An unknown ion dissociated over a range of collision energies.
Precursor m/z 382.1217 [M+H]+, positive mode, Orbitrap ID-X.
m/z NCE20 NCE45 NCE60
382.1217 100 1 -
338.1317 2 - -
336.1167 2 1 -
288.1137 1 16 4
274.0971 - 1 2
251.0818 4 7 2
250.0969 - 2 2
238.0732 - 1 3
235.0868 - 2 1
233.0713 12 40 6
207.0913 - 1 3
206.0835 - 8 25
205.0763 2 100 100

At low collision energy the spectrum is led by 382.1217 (C20H20N3O3S+); at high energy, 205.0763 (C14H9N2+) takes over.
fragments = 288.1137 C18H14N3O+, 233.0713 C15H9N2O+, 205.0763 C14H9N2+
formula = C20H19N3O3S
smiles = CSCCC(NC(=O)c1cc(-c2ccccn2)nc2ccccc12)C(=O)O
